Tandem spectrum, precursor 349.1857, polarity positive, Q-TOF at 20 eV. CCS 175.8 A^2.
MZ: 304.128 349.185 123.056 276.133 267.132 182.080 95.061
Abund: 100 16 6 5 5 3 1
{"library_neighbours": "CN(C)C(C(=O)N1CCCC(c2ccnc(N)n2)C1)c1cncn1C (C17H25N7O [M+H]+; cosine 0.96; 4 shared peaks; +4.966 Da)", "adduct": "[M+H]+", "formula": "C15H23F3N4O2", "precursor_ion": "C15H24F3N4O2+", "smiles": "n1cc(C(C(=O)N2CCC(CO)(C(F)(F)F)CC2)N(C)C)n(C)c1"}
